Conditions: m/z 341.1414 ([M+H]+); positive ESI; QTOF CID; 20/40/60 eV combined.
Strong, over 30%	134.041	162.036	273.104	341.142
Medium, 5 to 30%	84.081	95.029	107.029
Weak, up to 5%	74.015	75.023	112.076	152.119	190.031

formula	C18H17FN4O2
smiles	O=C(c1cc(-c2cccc(F)c2)no1)N1CCCC(n2cccn2)C1
name	1-[3-(3-fluorophenyl)-1,2-oxazole-5-carbonyl]-3-(1H-pyrazol-1-yl)piperidine
